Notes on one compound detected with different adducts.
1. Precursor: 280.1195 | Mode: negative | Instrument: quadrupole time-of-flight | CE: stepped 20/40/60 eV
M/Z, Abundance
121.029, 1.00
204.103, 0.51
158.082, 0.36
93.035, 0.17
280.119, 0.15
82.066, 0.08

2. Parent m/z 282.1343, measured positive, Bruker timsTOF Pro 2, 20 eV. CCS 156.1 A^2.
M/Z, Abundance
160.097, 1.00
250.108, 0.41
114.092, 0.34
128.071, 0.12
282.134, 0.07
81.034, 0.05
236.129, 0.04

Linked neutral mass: 281.1268 from 280.1195 as [M-H]-; 281.1270 from 282.1343 as [M+H]+
Q: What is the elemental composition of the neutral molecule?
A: C14H19NO5
Q: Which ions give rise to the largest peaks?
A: from the [M-H]- precursor, 204.103 C12H14NO2-; 158.082 C7H12NO3-; 121.029 C7H5O2-; 93.035 C6H5O-; 82.066 C5H8N-
Q: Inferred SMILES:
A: COCC1(C(=O)O)CCCN1C(=O)CCc1ccco1
